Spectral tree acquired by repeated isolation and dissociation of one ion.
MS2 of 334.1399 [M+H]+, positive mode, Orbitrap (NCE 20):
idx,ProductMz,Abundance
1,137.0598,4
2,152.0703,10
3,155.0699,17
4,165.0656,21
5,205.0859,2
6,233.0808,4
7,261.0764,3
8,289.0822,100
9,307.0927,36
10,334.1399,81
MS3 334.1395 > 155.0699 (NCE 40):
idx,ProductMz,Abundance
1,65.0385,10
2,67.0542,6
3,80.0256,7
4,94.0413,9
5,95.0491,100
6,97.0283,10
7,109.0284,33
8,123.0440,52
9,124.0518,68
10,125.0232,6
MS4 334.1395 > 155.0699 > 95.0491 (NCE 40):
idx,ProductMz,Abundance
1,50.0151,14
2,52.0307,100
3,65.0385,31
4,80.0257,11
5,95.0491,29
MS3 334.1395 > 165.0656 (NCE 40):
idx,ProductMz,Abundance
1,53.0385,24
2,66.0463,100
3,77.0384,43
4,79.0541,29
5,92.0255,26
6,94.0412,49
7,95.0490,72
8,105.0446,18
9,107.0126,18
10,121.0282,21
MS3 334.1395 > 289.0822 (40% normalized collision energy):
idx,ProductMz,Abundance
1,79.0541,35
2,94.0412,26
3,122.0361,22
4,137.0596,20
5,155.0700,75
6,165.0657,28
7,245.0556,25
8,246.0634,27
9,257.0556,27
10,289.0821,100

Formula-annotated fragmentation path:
C16H20N3O5+ -(C2H7N)-> C14H13N2O5+
Question: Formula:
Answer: C16H19N3O5
Question: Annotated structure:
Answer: CCNC(=O)c1nn(-c2ccc(OC)c(OC)c2)c(OC)cc1=O
Question: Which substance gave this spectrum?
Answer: 1-(3,4-DIMETHOXYPHENYL)-N-ETHYL-6-METHOXY-4-OXO-1,4-DIHYDROPYRIDAZINE-3-CARBOXAMIDE
